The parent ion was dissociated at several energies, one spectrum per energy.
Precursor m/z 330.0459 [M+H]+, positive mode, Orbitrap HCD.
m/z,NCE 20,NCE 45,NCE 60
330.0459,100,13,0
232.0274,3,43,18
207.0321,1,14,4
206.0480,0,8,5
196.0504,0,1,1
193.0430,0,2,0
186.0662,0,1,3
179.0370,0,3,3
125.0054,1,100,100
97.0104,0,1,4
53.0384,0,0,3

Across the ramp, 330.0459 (C16H13ClN3OS+) is the base peak at the low end and 125.0054 (C6H5OS+) at the high end.
Annotated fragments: 232.0274 C11H7ClN3O+, 125.0054 C6H5OS+. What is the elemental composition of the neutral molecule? C16H12ClN3OS. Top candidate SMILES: Cc1ccc(C(=O)Nc2cnc(-c3cccc(Cl)c3)nc2)s1. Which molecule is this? N-[2-(3-chlorophenyl)pyrimidin-5-yl]-5-methylthiophene-2-carboxamide.
